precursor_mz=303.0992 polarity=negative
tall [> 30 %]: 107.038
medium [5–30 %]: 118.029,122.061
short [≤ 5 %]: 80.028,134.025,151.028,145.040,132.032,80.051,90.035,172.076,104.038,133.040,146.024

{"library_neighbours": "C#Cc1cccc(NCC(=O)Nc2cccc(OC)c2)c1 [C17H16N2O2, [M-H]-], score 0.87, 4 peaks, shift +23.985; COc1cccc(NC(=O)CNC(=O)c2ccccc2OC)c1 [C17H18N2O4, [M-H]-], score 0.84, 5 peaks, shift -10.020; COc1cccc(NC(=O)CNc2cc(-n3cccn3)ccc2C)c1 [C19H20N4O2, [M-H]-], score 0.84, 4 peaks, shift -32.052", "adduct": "[M-H]-", "formula": "C15H16N2O5", "fragments": "134.025 C7H4NO2-, 122.061 C7H8NO-, 118.029 C7H4NO-, 107.038 C6H5NO-, 80.028 C5H4O-", "rdbe": "9", "smiles": "COc1cc(NC(=O)c2ncoc2C(C)C)ccc1C(=O)O", "instrument": "Bruker timsTOF Pro 2", "collision_energy": "60 eV", "ccs": "174.6"}
